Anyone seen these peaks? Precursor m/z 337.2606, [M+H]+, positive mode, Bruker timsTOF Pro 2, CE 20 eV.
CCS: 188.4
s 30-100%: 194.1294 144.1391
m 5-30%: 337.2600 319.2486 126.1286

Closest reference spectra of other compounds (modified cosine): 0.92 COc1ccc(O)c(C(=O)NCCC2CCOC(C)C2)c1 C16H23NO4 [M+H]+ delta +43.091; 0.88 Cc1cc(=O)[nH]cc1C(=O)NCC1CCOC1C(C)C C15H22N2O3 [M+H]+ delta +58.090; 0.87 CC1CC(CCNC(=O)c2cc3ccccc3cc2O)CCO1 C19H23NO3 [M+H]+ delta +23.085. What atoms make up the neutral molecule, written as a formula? C18H32N4O2. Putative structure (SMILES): CCc1c(NC(=O)N(C)CC2CCCCC2O)cnn1CC(C)C.
